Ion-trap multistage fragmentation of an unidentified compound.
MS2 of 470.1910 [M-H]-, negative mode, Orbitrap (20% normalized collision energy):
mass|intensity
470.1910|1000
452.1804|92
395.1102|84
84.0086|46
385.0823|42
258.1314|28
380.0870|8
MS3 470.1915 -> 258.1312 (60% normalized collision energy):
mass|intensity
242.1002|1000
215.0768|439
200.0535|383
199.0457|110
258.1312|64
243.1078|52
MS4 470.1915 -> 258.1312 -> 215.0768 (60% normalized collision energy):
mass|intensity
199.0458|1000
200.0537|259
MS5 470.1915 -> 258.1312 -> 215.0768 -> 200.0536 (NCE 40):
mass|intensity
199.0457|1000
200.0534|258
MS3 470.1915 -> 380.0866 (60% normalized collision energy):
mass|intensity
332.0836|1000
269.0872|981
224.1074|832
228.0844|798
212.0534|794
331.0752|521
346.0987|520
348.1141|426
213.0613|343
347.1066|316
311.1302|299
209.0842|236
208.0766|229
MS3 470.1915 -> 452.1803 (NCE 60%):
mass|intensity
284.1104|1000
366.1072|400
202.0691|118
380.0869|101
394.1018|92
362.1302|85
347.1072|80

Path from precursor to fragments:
C27H33ClNO2S- -(C11H13ClO2)-> C16H20NS- -(C3H7)-> C13H13NS- -(CH3)-> C12H10NS-
C27H33ClNO2S- -(C5H14O)-> C22H19ClNOS-
C27H33ClNO2S- -(H2O)-> C27H31ClNOS-
formula	C27H34ClNO2S
smiles	CC(C)c1ccc2c(c1)c(SC(C)(C)C)c(CC(C)(C)C(=O)O)n2Cc1ccc(Cl)cc1
